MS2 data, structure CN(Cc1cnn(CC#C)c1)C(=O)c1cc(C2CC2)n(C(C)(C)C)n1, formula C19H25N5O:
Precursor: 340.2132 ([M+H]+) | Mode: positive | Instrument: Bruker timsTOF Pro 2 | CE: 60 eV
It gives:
30-100%:
119.061 [C7H7N2+]
5-30%:
135.055 [C7H7N2O+], 118.053 [C7H6N2+], 92.049 [C6H6N+], 81.045 [C4H5N2+], 77.039, 65.039
0-5%:
90.034 [C6H4N+]
